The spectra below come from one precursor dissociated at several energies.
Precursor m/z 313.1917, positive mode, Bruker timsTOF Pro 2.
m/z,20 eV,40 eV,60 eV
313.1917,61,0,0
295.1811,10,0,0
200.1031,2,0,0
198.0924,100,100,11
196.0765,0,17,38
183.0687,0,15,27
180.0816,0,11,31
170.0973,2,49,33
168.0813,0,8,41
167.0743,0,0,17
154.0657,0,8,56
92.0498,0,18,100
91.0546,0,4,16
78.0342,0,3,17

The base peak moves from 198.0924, C13H12NO+, at the lowest energy to 92.0498, C6H6N+, at the highest.
Question: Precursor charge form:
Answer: [M+H]+
Question: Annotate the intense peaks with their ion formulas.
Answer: 198.0924 C13H12NO+, 196.0765 C13H10NO+, 183.0687 C12H9NO+, 180.0816 C13H10N+, 170.0973 C12H12N+, 168.0813 C12H10N+, 167.0743 C12H9N+, 154.0657 C11H8N+
Question: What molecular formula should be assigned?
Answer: C19H24N2O2
Question: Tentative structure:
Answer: OC1CCCCC1NCc1cccc(OCc2ccccn2)c1
